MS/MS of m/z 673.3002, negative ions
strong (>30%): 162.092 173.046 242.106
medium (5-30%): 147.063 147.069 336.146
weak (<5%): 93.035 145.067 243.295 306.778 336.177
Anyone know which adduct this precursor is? [2M-H]-. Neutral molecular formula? C18H19N5O2. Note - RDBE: 12. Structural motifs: phenol; urea; benzene ring; pyridine; pyrrolidine. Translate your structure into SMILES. Cc1nc2ccc(NC(=O)N3CCCC3c3ccc(O)cc3)cn2n1. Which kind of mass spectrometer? Bruker timsTOF Pro 2. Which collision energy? 60 eV. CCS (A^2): 271.0.
